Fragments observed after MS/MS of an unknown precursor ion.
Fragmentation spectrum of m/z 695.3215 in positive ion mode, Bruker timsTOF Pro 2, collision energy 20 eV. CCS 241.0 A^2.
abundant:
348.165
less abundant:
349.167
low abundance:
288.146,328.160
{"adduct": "[2M+H]+", "formula": "C14H20F3N5O2", "name": "1-[(1-acetylpiperidin-4-yl)methyl]-3-[1-methyl-3-(trifluoromethyl)-1H-pyrazol-4-yl]urea", "smiles": "CC(=O)N1CCC(CNC(=O)Nc2cn(C)nc2C(F)(F)F)CC1"}
